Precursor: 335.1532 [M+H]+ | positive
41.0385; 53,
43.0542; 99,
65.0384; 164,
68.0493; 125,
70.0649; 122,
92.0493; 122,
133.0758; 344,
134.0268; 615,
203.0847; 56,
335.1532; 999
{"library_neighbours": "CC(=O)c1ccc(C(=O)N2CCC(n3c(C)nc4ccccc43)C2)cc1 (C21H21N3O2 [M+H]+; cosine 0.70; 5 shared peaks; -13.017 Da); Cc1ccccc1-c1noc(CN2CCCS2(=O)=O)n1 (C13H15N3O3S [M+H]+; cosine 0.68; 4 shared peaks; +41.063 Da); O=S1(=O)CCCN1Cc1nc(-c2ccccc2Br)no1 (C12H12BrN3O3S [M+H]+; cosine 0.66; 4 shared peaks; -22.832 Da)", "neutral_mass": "334.1463", "candidate_formulas": "C16H22N4O2S (-1.3 ppm), C10H21F3N4O5 (-1.4 ppm), C11H22F4N4OS (+2.6 ppm), C16H19F5N2 (-2.7 ppm); 26 CHNOPSFCl formulas within 5 ppm", "formula": "C16H22N4O2S", "fragments": "134.0268 C4H8NO2S+; 133.0758 C8H9N2+; 70.0649 C4H8N+; 68.0493 C4H6N+; 43.0542 C3H7+", "diagnostic_ions": "70.0649 = pyrrolinium (proline/pyrrolidine immonium)", "groups": "sulfonamide; benzene ring; pyrrolidine; imidazole", "smiles": "Cc1nc2ccccc2n1C1CCN(S(=O)(=O)N2CCCC2)C1", "instrument": "Orbitrap ID-X, MSn scans merged into one pseudo-MS2", "collision_energy": "stepped or merged NCE 20/40/45/60"}
